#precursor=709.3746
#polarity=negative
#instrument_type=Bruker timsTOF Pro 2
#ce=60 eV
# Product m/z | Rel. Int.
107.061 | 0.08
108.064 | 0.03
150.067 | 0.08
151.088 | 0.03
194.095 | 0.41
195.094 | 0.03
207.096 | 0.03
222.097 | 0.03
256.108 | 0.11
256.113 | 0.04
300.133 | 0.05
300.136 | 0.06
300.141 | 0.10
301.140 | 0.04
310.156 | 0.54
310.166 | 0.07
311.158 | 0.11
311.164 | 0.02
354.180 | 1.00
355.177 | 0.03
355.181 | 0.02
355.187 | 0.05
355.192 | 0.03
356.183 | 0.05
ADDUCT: [2M-H]-
NEUTRAL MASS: 355.1896
FORMULA: C20H25N3O3
FRAGMENTS: 354.180 C20H24N3O3-, 310.156 C18H20N3O2-, 300.136 C16H18N3O3-, 256.108 C14H14N3O2-, 194.095 C9H12N3O2-, 150.067 C7H8N3O-, 107.061 C6H7N2-
GROUPS: amide, benzene ring, pyrazole
SMILES: CC1Cc2c(C(=O)NCc3ccccc3OC3CCC3)n[nH]c2C(C)O1
